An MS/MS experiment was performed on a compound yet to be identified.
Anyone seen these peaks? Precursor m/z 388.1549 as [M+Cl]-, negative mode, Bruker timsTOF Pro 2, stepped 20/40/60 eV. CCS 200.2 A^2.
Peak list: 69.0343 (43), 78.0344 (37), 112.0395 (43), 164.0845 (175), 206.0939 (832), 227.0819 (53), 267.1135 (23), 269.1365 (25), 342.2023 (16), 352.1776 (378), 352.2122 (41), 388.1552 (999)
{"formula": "C19H23N5O2", "smiles": "Cn1cc(CNC(=O)C2CCC(=O)N(C3CC3)C2c2ccncc2)cn1"}
